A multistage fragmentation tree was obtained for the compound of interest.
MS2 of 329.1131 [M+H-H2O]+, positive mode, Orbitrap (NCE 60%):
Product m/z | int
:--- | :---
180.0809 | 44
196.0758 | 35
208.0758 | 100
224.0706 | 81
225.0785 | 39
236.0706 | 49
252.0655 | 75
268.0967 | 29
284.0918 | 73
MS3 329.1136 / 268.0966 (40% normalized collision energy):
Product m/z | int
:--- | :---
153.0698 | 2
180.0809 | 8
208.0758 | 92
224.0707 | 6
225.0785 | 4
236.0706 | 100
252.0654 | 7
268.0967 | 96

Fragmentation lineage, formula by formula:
C17H17N2O5+, minus CH3NO2 gives C16H14NO3+
Question: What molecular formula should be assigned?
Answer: C17H18N2O6
Question: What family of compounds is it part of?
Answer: Hydropyridines
Question: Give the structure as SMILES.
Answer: COC(=O)C1=C(C)NC(C)=C(C(=O)OC)C1c1ccccc1[N+](=O)[O-]
Question: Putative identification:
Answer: nifedipine
